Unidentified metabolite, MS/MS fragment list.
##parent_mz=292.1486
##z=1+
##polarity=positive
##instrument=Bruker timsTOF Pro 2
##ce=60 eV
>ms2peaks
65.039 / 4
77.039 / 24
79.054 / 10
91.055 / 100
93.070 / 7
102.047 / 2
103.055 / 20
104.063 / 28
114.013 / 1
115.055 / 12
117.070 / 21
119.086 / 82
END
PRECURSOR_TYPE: [M+H]+. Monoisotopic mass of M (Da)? 291.1405. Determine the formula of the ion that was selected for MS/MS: C15H22N3OS+. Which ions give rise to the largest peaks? 119.086 C9H11+; 117.070 C9H9+; 104.063 C8H8+; 91.055 C7H7+; 77.039 C6H5+. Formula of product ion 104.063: C8H8+. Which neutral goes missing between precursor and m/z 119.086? C6H11N3OS. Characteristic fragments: 91.055 = benzyl/tropylium; 77.039 = phenyl. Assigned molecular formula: C15H21N3OS. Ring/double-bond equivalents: 7. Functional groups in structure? alcohol, thioether, benzene ring. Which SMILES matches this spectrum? CCCn1c(CO)nnc1SCc1ccc(C)c(C)c1.
